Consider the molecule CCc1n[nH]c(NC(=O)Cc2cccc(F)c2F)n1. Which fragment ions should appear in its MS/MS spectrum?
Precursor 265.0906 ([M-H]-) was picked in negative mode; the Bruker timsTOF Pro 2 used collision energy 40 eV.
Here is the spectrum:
107.031	7	C7H4F-
111.068	11	C4H7N4-
122.023	41	C4H2N4O-
127.036	54	C7H5F2-
134.041	3	C8H5FN-
137.047	100	C5H5N4O-
148.043	2
153.016	13	C8H3F2O-
Collision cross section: 160.2
